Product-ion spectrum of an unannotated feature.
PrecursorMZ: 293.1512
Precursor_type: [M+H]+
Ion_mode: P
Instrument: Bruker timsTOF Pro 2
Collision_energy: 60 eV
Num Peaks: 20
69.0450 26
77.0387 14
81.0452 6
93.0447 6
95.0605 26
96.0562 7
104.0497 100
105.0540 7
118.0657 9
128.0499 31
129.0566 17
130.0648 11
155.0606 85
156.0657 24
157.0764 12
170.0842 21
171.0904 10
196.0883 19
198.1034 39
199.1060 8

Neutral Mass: 292.1436
Precursor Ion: C16H17N6+
Fragments: 198.1034 C12H12N3+; 196.0883 C12H10N3+; 157.0764 C10H9N2+; 155.0606 C10H7N2+; 96.0562 C4H6N3+; 95.0605 C5H7N2+; 93.0447 C5H5N2+; 77.0387 C6H5+
Diagnostic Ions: 77.0387 = phenyl
Formula: C16H16N6
Rdbe: 12
Groups: benzene ring; pyrimidine
Smiles: Cc1nnc2n1CCN(c1ccnc(-c3ccccc3)n1)C2
Name: 4-{3-methyl-5H,6H,7H,8H-[1,2,4]triazolo[4,3-a]pyrazin-7-yl}-2-phenylpyrimidine
